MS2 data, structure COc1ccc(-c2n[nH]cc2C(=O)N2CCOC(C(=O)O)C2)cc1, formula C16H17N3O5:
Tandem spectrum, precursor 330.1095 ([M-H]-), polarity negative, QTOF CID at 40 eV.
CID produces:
130.0519 Th, 999
158.0483 Th, 51
168.0564 Th, 22
173.0720 Th, 26
183.0433 Th, 56
196.0505 Th, 20
197.0590 Th, 146
198.0668 Th, 147
212.0830 Th, 337
227.0701 Th, 278
242.0936 Th, 99
Ion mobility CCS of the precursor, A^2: 183.6
